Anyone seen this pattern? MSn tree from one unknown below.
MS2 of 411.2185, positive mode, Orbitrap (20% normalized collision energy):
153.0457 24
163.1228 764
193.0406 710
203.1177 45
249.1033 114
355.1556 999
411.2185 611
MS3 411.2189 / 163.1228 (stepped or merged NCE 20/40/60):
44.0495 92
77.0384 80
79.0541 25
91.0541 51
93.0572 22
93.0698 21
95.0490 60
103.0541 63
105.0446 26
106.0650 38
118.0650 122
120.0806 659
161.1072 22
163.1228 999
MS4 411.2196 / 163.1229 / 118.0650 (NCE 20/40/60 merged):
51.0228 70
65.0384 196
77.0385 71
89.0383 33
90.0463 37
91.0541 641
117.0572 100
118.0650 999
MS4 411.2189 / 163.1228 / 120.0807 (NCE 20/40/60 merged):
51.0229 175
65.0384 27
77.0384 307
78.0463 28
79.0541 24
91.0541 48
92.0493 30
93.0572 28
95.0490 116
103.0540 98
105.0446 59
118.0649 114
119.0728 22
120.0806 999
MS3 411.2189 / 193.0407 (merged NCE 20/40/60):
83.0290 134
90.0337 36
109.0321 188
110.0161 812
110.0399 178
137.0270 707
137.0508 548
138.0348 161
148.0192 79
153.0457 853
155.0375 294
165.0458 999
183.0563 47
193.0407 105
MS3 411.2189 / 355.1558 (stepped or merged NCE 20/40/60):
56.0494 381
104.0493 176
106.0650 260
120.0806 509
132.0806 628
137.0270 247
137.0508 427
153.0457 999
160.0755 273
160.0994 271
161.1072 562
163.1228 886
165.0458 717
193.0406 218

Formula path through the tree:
C23H28FN4O2+, minus C13H13FN2O2 gives C10H15N2+, minus C2H7N gives C8H8N+
C23H28FN4O2+, minus C13H13FN2O2 gives C10H15N2+, minus C2H5N gives C8H10N+
C23H28FN4O2+, minus C14H22N2 gives C9H6FN2O2+
C23H28FN4O2+, minus CH9FO gives C22H19N4O+
Q: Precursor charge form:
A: [M+H]+
Q: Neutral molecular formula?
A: C23H27FN4O2
Q: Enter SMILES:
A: CC(C)(C)n1c(=O)c2ccc(F)cc2n1CC(=O)N1CCN(c2ccccc2)CC1
Q: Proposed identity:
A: 2-TERT-BUTYL-6-FLUORO-1-[2-OXO-2-(4-PHENYLPIPERAZIN-1-YL)ETHYL]-2,3-DIHYDRO-1H-INDAZOL-3-ONE
